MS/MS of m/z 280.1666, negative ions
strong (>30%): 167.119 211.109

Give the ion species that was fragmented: [M-H]-. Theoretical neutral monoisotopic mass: 281.1739. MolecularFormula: C14H23N3O3. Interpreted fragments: 167.119 C9H15N2O-. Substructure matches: amide; methoxy; tertiary amine; pyrrolidine. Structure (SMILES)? COCCN1CCC(NC(=O)c2conc2C(C)C)C1. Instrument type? Bruker timsTOF Pro 2. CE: 20 eV. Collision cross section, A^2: 173.0.
